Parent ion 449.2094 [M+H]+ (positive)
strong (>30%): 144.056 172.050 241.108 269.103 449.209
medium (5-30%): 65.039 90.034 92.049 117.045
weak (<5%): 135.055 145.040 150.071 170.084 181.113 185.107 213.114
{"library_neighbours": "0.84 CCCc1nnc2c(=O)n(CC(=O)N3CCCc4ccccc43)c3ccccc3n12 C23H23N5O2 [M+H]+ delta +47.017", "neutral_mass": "448.2023", "formula": "C24H25FN6O2", "groups": "amide; aniline nitrogen; benzene ring; piperazine; aryl fluoride", "smiles": "CC(C)c1nnc2c(=O)n(CC(=O)N3CCN(c4ccc(F)cc4)CC3)c3ccccc3n12", "instrument": "Orbitrap ID-X, MSn scans merged into one pseudo-MS2", "collision_energy": "merged NCE 20/30/40/60"}
